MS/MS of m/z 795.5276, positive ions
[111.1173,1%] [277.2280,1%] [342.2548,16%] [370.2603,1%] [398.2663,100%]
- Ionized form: [2M+H]+
- What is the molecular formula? C21H31N7O
- Structure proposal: CC1(C(=O)NCC23CCCC2CN(c2ccc4nnnn4n2)C3)CCCCCC1
- Instrument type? Bruker timsTOF Pro 2
- Collision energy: 40 eV
- CCS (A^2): 283.3
